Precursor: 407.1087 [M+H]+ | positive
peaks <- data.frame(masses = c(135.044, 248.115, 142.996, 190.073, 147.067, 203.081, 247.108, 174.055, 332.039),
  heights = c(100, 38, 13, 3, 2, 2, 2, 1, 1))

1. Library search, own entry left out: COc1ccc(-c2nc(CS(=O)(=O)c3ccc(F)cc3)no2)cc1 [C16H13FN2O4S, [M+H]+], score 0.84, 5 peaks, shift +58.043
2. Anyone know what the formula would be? C19H19FN2O5S
3. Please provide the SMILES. COCCNc1oc(-c2ccc(OC)cc2)nc1S(=O)(=O)c1ccc(F)cc1
4. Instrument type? Orbitrap ID-X
5. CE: NCE 30
